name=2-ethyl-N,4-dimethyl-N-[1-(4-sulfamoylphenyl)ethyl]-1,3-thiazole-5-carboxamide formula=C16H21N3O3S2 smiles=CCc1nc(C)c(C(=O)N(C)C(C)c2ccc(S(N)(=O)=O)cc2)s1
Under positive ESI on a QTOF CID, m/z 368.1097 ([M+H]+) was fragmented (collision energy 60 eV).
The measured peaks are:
+++, >30%	113.0298 / 120.0814 / 126.0379 / 128.0533 / 154.0327
++, 5-30%	70.9952 / 103.0546 / 127.0452
